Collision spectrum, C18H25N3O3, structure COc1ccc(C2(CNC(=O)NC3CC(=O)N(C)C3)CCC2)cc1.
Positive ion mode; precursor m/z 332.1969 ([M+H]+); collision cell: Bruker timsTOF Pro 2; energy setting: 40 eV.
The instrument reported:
S (over 30%) | 98.0604 / 121.0653
M (5 to 30%) | 115.0873 / 175.1118
W (up to 5%) | 67.0551 / 73.0765 / 84.0814 / 91.0547
Ion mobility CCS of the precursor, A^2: 171.8
